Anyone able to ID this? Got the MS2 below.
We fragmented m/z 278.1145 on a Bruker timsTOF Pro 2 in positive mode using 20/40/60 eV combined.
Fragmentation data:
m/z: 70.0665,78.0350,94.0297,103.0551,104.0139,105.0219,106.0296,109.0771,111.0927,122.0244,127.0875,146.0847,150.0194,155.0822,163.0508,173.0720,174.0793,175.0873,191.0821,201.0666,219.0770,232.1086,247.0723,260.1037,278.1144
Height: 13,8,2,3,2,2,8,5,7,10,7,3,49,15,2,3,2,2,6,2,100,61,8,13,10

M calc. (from [M+H]+): 278.1145 - 1.0073 = 277.1072 Da
My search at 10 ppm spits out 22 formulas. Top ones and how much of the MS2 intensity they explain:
C10H16FN3O5 -0.6 ppm, 73%
C13H15N3O4 +3.5 ppm, 100%
C11H17F2N3OS +4.3 ppm, 69%
C9H19F3NO3P +6.3 ppm, 72%
C8H16ClN7O2 +6.6 ppm, 92%
The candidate C13H15N3O4 wins on explained fragment intensity; error +3.5 ppm, RDBE 8.
Product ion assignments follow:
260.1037 C13H14N3O3+, loss of water (H2O)
247.0723 C12H11N2O4+, loss of methylamine (CH5N)
232.1086 C12H14N3O2+, loss of formic acid (or H2O + CO) (CH2O2)
219.0770 C11H11N2O3+, loss of C2H5NO
155.0822 C7H11N2O2+, loss of C6H5NO2
150.0194 C7H4NO3+, loss of C6H12N2O
122.0244 C6H4NO2+, loss of C7H12N2O2
78.0350 C5H4N+, loss of C8H12N2O4
70.0665 C4H8N+, loss of C9H8N2O4; pyrrolinium (proline/pyrrolidine immonium)
Give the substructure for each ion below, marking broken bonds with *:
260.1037 *C(=O)c1ccc(C(=O)N2CCCC2C(=O)NC)cn1
247.0723 *C(=O)C1CCCN1C(=O)c1ccc(C(=O)O)nc1
232.1086 *c1ccc(C(=O)N2CCCC2C(=O)NC)cn1
219.0770 *C1CCCN1C(=O)c1ccc(C(=O)O)nc1
Thus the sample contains 5-[2-(methylcarbamoyl)pyrrolidine-1-carbonyl]pyridine-2-carboxylic acid (C13H15N3O4), drawn as CNC(=O)C1CCCN1C(=O)c1ccc(C(=O)O)nc1.
